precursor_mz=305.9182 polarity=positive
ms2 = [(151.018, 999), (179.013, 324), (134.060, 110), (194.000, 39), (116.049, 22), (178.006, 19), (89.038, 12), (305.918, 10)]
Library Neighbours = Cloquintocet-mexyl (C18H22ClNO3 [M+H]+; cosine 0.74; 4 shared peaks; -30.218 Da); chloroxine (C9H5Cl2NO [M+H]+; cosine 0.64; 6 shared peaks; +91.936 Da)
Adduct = [M+H]+
Formula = C9H5ClINO
Precursor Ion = C9H6ClINO+
Fragments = 179.013 C9H6ClNO+; 151.018 C8H6ClN+
Class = Organoheterocyclic compounds > Quinolines and derivatives > Haloquinolines
Groups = phenol; benzene ring; pyridine; aryl chloride
Smiles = Oc1c(I)cc(Cl)c2cccnc12
Name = clioquinol
Instrument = Orbitrap ID-X
Collision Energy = NCE 60%
